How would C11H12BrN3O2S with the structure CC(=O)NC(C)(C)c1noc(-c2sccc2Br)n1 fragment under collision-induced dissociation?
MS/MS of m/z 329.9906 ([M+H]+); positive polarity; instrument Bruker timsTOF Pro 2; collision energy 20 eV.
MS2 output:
Mass	Relative intensity %	annotation
329.9916	33	C11H13BrN3O2S+
287.9805	60	C9H11BrN3OS+
270.9537	100	C9H8BrN2OS+
188.9004	49
100.0757	20	C5H10NO+
